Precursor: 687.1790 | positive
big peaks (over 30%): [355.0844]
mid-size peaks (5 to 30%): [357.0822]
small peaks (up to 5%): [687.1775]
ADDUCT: [2M+Na]+
NEUTRAL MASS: 332.0943
FORMULA: C15H16N4O3S
INSTRUMENT: Bruker timsTOF Pro 2
COLLISION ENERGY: 20 eV
CCS: 251.2
